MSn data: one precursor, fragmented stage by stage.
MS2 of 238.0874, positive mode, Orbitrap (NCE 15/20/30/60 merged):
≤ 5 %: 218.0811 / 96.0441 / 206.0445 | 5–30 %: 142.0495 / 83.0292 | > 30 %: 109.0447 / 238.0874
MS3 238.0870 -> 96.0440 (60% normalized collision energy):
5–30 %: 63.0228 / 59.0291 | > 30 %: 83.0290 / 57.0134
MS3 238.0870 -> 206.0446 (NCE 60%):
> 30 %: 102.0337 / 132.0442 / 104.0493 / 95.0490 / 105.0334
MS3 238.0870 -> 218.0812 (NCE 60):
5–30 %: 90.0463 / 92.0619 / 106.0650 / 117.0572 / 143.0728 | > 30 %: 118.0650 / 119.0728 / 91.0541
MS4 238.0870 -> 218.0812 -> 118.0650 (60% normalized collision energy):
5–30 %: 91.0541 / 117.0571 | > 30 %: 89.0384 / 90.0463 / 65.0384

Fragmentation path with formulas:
C12H13FNO3+ -(C7H7FO2)-> C5H6NO+
C12H13FNO3+ -(FH)-> C12H12NO3+ -(C4H4O3)-> C8H8N+
The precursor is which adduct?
[M+H]+
Neutral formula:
C12H12FNO3
Top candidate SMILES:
O=C(O)C1CC(=O)N(Cc2ccccc2F)C1
